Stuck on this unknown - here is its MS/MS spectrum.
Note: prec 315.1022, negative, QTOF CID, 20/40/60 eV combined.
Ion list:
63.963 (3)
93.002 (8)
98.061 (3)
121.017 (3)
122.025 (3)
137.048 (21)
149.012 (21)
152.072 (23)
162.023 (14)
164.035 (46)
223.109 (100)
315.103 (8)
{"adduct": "[M-H]-", "formula": "C13H20N2O5S", "smiles": "CCS(=O)(=O)N(C)CC(=O)Nc1cc(OC)cc(OC)c1", "name": "N-(3,5-dimethoxyphenyl)-2-(N-methylethanesulfonamido)acetamide"}
